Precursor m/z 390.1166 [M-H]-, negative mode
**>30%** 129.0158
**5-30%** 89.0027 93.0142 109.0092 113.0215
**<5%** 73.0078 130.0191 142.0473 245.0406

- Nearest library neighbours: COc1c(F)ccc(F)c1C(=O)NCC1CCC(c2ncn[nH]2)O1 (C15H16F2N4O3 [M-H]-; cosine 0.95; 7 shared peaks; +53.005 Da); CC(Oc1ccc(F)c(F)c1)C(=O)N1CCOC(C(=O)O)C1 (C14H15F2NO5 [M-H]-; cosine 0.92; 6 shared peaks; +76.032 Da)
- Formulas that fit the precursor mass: C21H23F2NS2 (-0.3 ppm), C17H20F3NO6 (-1.0 ppm), C24H14FN5 (+1.4 ppm), C17H22N5O2PS (+1.8 ppm), C20H19F2NO5 (+1.9 ppm); 129 CHNOPSFCl formulas within 10 ppm
- Assigned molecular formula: C20H19F2NO5
- MS2 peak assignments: 129.0158 C6H3F2O-, 113.0215 C6H3F2-, 109.0092 C6H2FO-, 93.0142 C6H2F-, 89.0027 C6HO-
- Enter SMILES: O=C(O)CC1CN(C(=O)C(Oc2ccc(F)c(F)c2)c2ccccc2)CCO1
- Which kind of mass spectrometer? Bruker timsTOF Pro 2
- Energy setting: 60 eV
- Collision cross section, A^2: 189.6
